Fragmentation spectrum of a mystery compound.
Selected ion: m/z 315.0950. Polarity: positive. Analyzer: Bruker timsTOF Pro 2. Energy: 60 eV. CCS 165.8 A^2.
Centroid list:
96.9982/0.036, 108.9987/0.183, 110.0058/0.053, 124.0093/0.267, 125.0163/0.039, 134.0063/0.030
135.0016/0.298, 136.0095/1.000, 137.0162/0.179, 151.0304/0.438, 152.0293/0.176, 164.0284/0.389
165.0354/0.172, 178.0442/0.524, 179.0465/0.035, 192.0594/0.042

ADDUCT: [M+H]+
NEUTRAL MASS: 314.0871
PRECURSOR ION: C12H19N4O2S2+
FRAGMENTS: 192.0594 C9H10N3S+, 178.0442 C8H8N3S+, 164.0284 C7H6N3S+, 152.0293 C6H6N3S+, 136.0095 C6H4N2S+, 135.0016 C6H3N2S+, 96.9982 C4H3NS+
FORMULA: C12H18N4O2S2
RDBE: 6
GROUPS: aniline nitrogen, sulfonamide, thiophene, pyrimidine
SMILES: CCN(CCCNc1ncnc2sccc12)S(C)(=O)=O
